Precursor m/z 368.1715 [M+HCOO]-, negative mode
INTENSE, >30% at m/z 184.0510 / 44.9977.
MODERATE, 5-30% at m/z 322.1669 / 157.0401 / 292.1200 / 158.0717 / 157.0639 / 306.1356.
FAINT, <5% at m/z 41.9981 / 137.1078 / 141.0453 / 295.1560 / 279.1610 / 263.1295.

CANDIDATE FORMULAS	C13H21F4N5 (0.0 ppm), C17H25NO5 (+0.1 ppm), C11H26N5O4P (+3.3 ppm), C18H21N5O (-4.1 ppm), C10H22FN7O4 (+4.8 ppm); 13 CHNOPSFCl formulas within 5 ppm
FORMULA	C18H21N5O
SMILES	C(=O)(Nc1cccc(-c2cn[nH]c2)c1)c1cn(C)nc1C(C)(C)C
INSTRUMENT	Orbitrap ID-X
COLLISION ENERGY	NCE 60
